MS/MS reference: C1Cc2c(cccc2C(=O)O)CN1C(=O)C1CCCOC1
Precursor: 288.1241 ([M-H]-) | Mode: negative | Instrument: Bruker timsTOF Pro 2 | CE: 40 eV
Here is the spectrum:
MZ	norm. int.
244.1341	375
242.1177	39
133.0648	276
132.0815	999
130.0656	386
128.0704	46
116.0502	29
115.0532	22
99.0435	41
Ion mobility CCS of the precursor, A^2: 188.7
